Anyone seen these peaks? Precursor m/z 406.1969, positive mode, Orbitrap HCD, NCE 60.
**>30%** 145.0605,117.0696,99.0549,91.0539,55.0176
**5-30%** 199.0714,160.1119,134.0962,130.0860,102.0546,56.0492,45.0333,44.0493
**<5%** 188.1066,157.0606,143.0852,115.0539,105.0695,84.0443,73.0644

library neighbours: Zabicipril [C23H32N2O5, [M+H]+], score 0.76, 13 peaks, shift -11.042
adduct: [M+H]+
neutral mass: 405.1900
candidate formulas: C20H27N3O6 (-0.9 ppm), C11H29FN7O6P (-1.2 ppm), C21H31N3OS2 (-3.0 ppm), C13H33ClFN7S2 (-3.7 ppm), C13H24F5N7O2 (-3.8 ppm); 49 CHNOPSFCl formulas within 5 ppm
formula: C20H27N3O6
fragments: 145.0605 C5H9N2O3+, 117.0696 C9H9+, 99.0549 C4H7N2O+, 91.0539 C7H7+, 55.0176 C3H3O+
class: Amino acids, peptides, and analogues
groups: carboxylic acid; ester; amide; imide; secondary amine; urea; benzene ring
smiles: CCOC(=O)C(CCc1ccccc1)NC(C)C(=O)N1C(=O)N(C)CC1C(=O)O
name: imidapril
